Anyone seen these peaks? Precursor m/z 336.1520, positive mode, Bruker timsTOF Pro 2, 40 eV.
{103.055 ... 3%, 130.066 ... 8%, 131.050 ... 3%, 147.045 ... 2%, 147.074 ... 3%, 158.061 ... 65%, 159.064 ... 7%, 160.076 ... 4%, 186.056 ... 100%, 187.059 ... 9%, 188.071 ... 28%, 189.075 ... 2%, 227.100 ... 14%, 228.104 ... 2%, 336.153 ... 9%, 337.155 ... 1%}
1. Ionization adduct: [M+H]+
2. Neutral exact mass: 335.1445
3. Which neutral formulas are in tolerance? C17H19F2N3O2 (+0.6 ppm), C11H25Cl2F2N5 (-2.3 ppm), C14H20F3N3O3 (-2.8 ppm), C11H21F4N3O4 (-6.3 ppm), C10H22N7O4P (-7.1 ppm); 44 CHNOPSFCl formulas within 10 ppm
4. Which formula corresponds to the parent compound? C17H19F2N3O2
5. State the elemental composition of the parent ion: C17H20F2N3O2+
6. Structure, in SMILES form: Cc1nc(-c2ccco2)ccc1C(=O)N1CCN(CC(F)F)CC1
